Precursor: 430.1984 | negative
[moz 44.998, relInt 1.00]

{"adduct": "[M+HCOO]-", "neutral_mass": "385.2002", "formula": "C21H27N3O4", "precursor_ion": "C22H28N3O6-", "groups": "amide; imide; benzene ring", "smiles": "C(C(N)=O)N(CCC1CCCCC1)C(=O)CN1C(=O)c2ccc(C)cc2C1=O", "instrument": "Orbitrap ID-X", "collision_energy": "NCE 20"}
